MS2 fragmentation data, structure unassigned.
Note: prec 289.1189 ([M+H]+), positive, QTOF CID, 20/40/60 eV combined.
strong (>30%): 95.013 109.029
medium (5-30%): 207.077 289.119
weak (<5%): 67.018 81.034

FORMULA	C15H16N2O4
SMILES	N1(C(=O)c2occc2C)CCN(C(=O)c2ccoc2)CC1
